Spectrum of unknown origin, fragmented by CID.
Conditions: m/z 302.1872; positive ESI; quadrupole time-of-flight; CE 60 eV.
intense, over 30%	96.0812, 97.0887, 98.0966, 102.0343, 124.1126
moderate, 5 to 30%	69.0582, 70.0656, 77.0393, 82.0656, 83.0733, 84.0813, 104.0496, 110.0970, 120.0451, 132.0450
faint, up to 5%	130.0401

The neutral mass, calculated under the [M+H]+ assumption, is 302.1872 - 1.0073 = 301.1799 Da.
For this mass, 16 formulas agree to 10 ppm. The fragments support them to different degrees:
C10H23N9S +0.7 ppm, 84%
C17H23N3O2 +3.0 ppm, 100%
C12H24ClN7 +5.8 ppm, 88%
C10H20FN9O +8.1 ppm, 85%
C12H21F2N7 -9.1 ppm, 84%
C17H23N3O2 accounts for the largest share of fragment intensity and is selected (+3.0 ppm, RDBE 8).
Formulas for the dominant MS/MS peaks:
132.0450 C8H6NO+, loss of C9H18N2O
124.1126 C8H14N+, loss of C9H10N2O2
102.0343 C7H4N+, loss of C10H20N2O2
98.0966 C6H12N+, loss of C11H12N2O2
97.0887 C6H11N+, loss of C11H13N2O2
96.0812 C6H10N+, loss of C11H14N2O2
83.0733 C5H9N+, loss of C12H15N2O2
Product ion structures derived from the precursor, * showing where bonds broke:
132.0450 *COc1cccc(C#N)c1
102.0343 *c1cccc(C#N)c1
83.0733 *C1CCCCN1*
Output: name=2-{1-[3-(3-cyanophenoxy)propyl]piperidin-2-yl}acetamide; formula=C17H23N3O2; smiles=N#Cc1cccc(OCCCN2CCCCC2CC(N)=O)c1
